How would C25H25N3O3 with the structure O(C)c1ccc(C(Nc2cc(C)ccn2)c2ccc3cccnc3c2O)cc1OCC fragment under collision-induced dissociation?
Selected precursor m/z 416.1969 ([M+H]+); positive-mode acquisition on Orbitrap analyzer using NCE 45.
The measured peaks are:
STRONG, 30-100% | 233.0840 [C16H11NO+], 248.1075 [C17H14NO+], 262.0869 [C17H12NO2+], 290.1186 [C19H16NO2+], 308.1292 [C19H18NO3+]
MEDIUM, 5-30% | 247.0634, 248.0715 [C16H10NO2+], 261.0791 [C17H11NO2+]
